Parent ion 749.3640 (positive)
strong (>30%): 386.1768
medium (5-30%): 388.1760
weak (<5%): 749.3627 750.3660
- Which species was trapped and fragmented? [2M+Na]+
- Give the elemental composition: C20H29NO3S
- Rings/DBs: 7
- MS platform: Bruker timsTOF Pro 2
- Collision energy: stepped 20/40/60 eV
- CCS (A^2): 282.8
